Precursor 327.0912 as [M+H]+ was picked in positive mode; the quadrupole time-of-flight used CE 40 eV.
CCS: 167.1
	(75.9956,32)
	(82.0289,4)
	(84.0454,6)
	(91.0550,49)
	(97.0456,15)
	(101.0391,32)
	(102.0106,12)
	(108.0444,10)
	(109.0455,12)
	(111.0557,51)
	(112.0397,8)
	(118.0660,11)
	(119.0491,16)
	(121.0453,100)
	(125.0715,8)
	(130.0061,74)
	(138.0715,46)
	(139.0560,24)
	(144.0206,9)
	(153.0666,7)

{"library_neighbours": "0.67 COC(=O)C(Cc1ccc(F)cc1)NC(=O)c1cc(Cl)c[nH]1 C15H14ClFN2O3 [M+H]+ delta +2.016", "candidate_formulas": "C8H15F5N4O2S (+1.0 ppm), C15H16ClFN2O3 (+1.8 ppm), C15H19ClN2O2S (-5.1 ppm); 79 CHNOPSFCl formulas within 10 ppm", "formula": "C15H16ClFN2O3", "diagnostic_ions": "109.0455 = fluorobenzyl", "smiles": "Cc1noc(Cl)c1CCC(=O)NC(CO)c1cccc(F)c1", "name": "3-(5-chloro-3-methyl-1,2-oxazol-4-yl)-N-[1-(3-fluorophenyl)-2-hydroxyethyl]propanamide"}
